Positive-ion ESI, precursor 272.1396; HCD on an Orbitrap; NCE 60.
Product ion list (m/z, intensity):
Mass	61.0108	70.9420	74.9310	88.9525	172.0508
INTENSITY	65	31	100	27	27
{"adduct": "[M+H-H2O]+", "neutral_mass": "289.1426", "formula": "C15H19N3O3", "precursor_ion": "C15H18N3O2+"}
